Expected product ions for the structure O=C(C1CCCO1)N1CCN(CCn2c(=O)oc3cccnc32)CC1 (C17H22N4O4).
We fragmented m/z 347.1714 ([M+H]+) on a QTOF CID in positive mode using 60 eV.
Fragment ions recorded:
[71.0500,50]
[78.0344,22]
[84.0690,25]
[84.0817,55]
[92.0506,47]
[97.0771,21]
[98.0608,28]
[113.1084,100]
[119.0612,60]
[135.0565,34]
[137.0358,12]
[163.0507,60]
CCS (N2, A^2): 182.8
